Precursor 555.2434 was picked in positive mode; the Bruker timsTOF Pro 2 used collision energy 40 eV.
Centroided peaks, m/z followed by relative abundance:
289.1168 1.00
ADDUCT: [2M+Na]+
FORMULA: C13H18N2O4
FRAGMENTS: 289.1168 C13H18N2NaO4+
